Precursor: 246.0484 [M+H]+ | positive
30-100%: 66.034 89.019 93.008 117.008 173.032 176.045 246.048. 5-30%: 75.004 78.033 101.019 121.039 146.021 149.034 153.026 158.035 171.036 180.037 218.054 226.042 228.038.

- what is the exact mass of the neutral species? 245.0412
- Possible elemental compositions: C9H6F3N3O2 (-0.4 ppm), C8H17Cl2NOS (+1.4 ppm), C5H13FN3O3PS (+4.9 ppm), C6H16ClN3OS2 (-4.9 ppm); 13 CHNOPSFCl formulas within 5 ppm
- what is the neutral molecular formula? C9H6F3N3O2
- Precursor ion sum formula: C9H7F3N3O2+
- Fragment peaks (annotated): 228.038 C9H5F3N3O+, 226.042 C9H6F2N3O2+, 218.054 C8H7F3N3O+, 180.037 C8H4F2N3+, 176.045 C8H6N3O2+, 158.035 C8H4N3O+
- MS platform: Orbitrap ID-X
- Energy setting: 60% (normalized)
